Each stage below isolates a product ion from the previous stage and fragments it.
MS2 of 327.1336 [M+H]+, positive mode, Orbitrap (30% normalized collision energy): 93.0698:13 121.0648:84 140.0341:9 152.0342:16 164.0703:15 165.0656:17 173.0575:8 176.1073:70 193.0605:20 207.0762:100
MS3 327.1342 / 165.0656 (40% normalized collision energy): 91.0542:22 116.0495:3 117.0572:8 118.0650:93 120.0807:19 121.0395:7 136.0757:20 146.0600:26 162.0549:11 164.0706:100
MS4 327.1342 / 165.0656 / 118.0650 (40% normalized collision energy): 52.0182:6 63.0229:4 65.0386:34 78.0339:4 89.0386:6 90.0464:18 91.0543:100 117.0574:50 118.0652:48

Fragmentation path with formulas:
C18H19N2O4+, minus C10H10O2 gives C8H9N2O2+, minus HNO2 gives C8H8N+
Formula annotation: C18H18N2O4. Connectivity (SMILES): COc1ccccc1CN(C(=O)c1cncc(C(=O)O)c1)C1CC1.
